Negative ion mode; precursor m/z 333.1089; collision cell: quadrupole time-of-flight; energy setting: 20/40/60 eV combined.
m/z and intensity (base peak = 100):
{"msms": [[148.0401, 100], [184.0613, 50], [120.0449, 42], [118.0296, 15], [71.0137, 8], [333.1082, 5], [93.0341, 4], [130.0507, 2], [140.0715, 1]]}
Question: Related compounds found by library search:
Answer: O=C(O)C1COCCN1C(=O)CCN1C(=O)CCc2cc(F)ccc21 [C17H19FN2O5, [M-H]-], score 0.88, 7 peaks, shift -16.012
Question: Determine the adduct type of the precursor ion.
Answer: [M-H]-
Question: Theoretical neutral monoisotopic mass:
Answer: 334.1165
Question: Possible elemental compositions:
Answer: C16H18N2O6 (-0.9 ppm), C9H24ClN4O5P (-3.3 ppm), C17H14N6O2 (-4.9 ppm), C12H17F3N6S (-7.7 ppm), C14H15FN6O3 (-8.4 ppm); 77 CHNOPSFCl formulas within 10 ppm
Question: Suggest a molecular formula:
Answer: C16H18N2O6
Question: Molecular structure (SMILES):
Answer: O=C(O)C1COCCN1C(=O)CCN1C(=O)COc2ccccc21
